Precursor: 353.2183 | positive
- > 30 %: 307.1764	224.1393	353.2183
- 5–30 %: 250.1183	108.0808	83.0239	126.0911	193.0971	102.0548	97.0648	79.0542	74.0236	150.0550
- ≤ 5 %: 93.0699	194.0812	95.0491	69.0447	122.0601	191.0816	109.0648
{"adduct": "[M+H]+", "candidate_formulas": "C17H28N4O4 (-0.1 ppm), C15H30F2N4OS (+0.5 ppm), C12H29ClN8O2 (+2.3 ppm); 17 CHNOPSFCl formulas within 5 ppm", "formula": "C17H28N4O4", "fragments": "307.1764 C15H23N4O3+, 250.1183 C12H16N3O3+, 224.1393 C11H18N3O2+, 193.0971 C10H13N2O2+, 126.0911 C7H12NO+, 108.0808 C7H10N+, 102.0548 C4H8NO2+, 83.0239 C3H3N2O+", "neutral_losses": "C2H6O (ethanol) to 307.1764", "class": "Pyrrolidines", "name": "N-(3-ethoxypropyl)-4-(3-methyl-1,2,4-oxadiazol-5-yl)-8-oxa-2-azaspiro[4.5]decane-2-carboxamide", "smiles": "CCOCCCNC(=O)N1CC(c2nc(C)no2)C2(CCOCC2)C1", "instrument": "Orbitrap ID-X", "collision_energy": "merged NCE 20/30/60"}
